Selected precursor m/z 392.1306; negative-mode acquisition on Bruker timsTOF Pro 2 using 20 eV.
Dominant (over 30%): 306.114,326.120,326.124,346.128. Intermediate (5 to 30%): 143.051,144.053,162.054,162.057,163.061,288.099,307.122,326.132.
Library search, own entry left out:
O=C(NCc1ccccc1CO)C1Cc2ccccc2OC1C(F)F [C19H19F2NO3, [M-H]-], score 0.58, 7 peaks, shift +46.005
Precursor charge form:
[M+HCOO]-
Mass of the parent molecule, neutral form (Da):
347.1333
Possible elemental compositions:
C22H18FNO2 (+0.7 ppm), C19H19F2NO3 (-2.6 ppm), C12H24F2NO6P (+4.2 ppm), C15H23FNO5P (+7.5 ppm); 72 CHNOPSFCl formulas within 10 ppm
What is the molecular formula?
C19H19F2NO3
What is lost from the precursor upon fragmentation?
CH2O2 (formic acid from the adduct) to 346.128
Double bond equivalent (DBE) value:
10
Top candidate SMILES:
O=C(NCc1cccc(CO)c1)C1Cc2ccccc2OC1C(F)F
